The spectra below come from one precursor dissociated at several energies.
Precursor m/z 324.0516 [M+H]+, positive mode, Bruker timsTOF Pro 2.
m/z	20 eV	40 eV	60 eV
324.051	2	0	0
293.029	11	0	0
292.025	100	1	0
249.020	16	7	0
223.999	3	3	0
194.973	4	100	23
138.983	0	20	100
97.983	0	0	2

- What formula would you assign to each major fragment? 292.025 C11H9F3NO3S+, 249.020 C10H8F3O2S+, 194.973 C6H2F3O2S+
- Candidate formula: C12H12F3NO4S
- Give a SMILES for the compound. COC(=O)C1(CNC(=O)c2ccc(SC(F)(F)F)o2)CC1
